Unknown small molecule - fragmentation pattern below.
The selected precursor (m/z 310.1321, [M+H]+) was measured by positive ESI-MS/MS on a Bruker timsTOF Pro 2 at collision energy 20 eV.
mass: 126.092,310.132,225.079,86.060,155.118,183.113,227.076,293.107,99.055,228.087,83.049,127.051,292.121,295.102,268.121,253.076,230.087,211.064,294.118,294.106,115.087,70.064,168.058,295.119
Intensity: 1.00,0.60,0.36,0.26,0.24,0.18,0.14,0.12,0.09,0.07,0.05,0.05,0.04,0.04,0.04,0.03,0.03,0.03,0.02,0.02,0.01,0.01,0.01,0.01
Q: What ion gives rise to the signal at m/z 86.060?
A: C4H8NO+
Q: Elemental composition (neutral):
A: C15H20ClN3O2
Q: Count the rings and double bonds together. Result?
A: 7
Q: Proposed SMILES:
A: CC1(C)CC(=O)NCCN1CC(=O)Nc1cccc(Cl)c1
